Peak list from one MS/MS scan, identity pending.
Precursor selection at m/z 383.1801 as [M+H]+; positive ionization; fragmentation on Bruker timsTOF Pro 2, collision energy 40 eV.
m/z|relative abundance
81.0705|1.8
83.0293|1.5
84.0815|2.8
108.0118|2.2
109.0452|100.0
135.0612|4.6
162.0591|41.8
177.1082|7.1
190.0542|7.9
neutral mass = 382.1726
precursor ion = C19H28FN2O3S+
fragments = 190.0542 C7H12NO3S+, 177.1082 C12H14F+, 162.0591 C6H12NO2S+, 135.0612 C9H8F+, 109.0452 C7H6F+
diagnostic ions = 109.0452 = fluorobenzyl, 84.0815 = tetrahydropyridinium (piperidine type)
formula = C19H27FN2O3S
rdbe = 7
groups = amide, sulfonamide, benzene ring, piperidine, aryl fluoride
smiles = CS(=O)(=O)N1CCCC(C(=O)NC(c2ccc(F)cc2)C2CCCC2)C1
